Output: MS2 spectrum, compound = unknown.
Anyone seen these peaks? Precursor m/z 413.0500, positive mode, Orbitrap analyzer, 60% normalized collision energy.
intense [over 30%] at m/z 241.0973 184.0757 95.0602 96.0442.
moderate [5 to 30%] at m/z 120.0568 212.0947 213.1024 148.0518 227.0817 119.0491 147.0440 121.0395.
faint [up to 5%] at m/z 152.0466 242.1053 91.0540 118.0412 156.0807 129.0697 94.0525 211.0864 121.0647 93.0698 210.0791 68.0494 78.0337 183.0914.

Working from [M+H]+: M = 413.0500 - 1.0073 = 412.0427 Da.
Elemental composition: C20H17BrN2O3, +1.1 ppm, RDBE 13.
Here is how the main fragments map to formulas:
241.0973 C14H13N2O2+, loss of C6H5BrO
227.0817 C13H11N2O2+, loss of C7H7BrO
213.1024 C13H13N2O+, loss of C7H5BrO2
212.0947 C13H12N2O+, loss of C7H6BrO2
148.0518 C9H8O2+, loss of C11H10BrN2O
120.0568 C8H8O+, loss of C12H10BrN2O2
95.0602 C5H7N2+, loss of C15H11BrO3
Structural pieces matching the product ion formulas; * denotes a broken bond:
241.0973 *Cc1cc(C(=O)Nc2cccnc2)ccc1OC
227.0817 *c1cc(C(=O)Nc2cccnc2)ccc1OC
213.1024 *Cc1cc(C(=O)Nc2cccnc2)ccc1*
212.0947 *Cc1cc(C(=O)Nc2cccnc2)ccc1*
The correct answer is 3-[(2-bromophenoxy)methyl]-4-methoxy-N-(3-pyridinyl)benzamide, C20H17BrN2O3, SMILES c1cc(OC)c(COc2ccccc2Br)cc1C(=O)Nc1cccnc1.
